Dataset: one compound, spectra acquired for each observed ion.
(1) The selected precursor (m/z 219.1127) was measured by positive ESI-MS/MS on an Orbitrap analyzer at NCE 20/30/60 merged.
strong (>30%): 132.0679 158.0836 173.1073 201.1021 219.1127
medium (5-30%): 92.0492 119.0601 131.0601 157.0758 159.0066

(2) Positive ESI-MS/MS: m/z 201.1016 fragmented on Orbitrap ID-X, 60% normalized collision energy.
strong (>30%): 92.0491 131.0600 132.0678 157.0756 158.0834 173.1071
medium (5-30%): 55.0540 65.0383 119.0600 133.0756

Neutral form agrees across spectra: 218.1054 from 219.1127 as [M+H]+; 218.1049 from 201.1016 as [M+H-H2O]+.
Q: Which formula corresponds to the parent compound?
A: C12H14N2O2
Q: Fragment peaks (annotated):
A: from the [M+H-H2O]+ precursor, 173.1071 C11H13N2+; 158.0834 C10H10N2+; 157.0756 C10H9N2+; 132.0678 C8H8N2+; 131.0600 C8H7N2+
Q: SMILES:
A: CC(C)(Cc1nc2ccccc2[nH]1)C(=O)O
Q: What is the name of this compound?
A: 3-(1H-1,3-benzodiazol-2-yl)-2,2-dimethylpropanoic acid
